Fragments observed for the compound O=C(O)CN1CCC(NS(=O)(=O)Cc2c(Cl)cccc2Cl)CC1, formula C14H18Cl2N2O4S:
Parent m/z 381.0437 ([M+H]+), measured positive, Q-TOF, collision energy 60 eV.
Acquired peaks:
```text
89.039   0.07 "C7H5+"
96.081   0.05 "C6H10N+"
99.000   0.03
123.000   0.16
124.008   0.05
158.977   1.00 "C7H5Cl2+"
```
